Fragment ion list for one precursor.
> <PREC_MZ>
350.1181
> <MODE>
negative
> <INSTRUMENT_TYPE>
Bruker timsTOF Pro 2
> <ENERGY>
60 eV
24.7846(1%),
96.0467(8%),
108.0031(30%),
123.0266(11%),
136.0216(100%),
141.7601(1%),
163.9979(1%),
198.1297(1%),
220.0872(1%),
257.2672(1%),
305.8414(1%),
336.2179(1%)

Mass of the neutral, [M+HCOO]- basis: 350.1181 - 44.9982 = 305.1199 Da
Elemental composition C15H19N3O2S (+0.3 ppm, RDBE 8), picked from 39 formulas within 10 ppm.
Main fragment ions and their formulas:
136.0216 C7H6NS-, loss of C9H14N2O4
123.0266 C7H7S-, loss of C9H13N3O4
96.0467 C5H6NO-, loss of C11H14N2O3S
These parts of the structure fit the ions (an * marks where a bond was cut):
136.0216 *NCc1ccc(S*)cc1
123.0266 *c1ccc(SC)cc1
96.0467 *c1c(C)noc1C
Formula C15H19N3O2S - structure CSc1ccc(CNC(=O)NCc2c(C)noc2C)cc1.
